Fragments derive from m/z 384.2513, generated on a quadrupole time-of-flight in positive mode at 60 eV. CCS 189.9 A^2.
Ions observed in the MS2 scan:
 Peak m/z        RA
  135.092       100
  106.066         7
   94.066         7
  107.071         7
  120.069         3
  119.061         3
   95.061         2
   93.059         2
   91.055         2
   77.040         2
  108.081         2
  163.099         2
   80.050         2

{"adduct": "[M+H]+", "neutral_mass": "383.2434", "formula": "C20H29N7O", "smiles": "CNC(=O)c1nc(C)c(C)c(N2CCC(NCc3c4c(nn3C)CCC4)C2)n1"}
